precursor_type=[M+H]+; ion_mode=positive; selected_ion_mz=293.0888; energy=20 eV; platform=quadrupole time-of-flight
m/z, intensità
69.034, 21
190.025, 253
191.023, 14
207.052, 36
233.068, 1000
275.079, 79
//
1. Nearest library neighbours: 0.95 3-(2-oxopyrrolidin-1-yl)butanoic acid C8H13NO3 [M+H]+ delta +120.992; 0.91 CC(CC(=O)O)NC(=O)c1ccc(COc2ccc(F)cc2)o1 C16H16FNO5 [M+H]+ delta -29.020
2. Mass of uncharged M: 292.0808
3. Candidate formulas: C8H8F4N8 (+2.5 ppm), C12H12N4O5 (+2.6 ppm), C13H13FN4OS (+7.2 ppm), C13H16F3O2P (-8.5 ppm), C14H16ClF3O (-9.1 ppm); 46 CHNOPSFCl formulas within 10 ppm
4. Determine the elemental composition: C12H12N4O5
5. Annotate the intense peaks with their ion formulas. 275.079 C12H11N4O4+; 233.068 C10H9N4O3+; 207.052 C8H7N4O3+; 190.025 C8H4N3O3+
6. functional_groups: carboxylic acid, amide, nitro, benzene ring, pyrazole
7. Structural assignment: CC(CC(=O)O)NC(=O)c1n[nH]c2ccc([N+](=O)[O-])cc12
8. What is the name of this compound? 3-[(5-nitro-1H-indazol-3-yl)formamido]butanoic acid
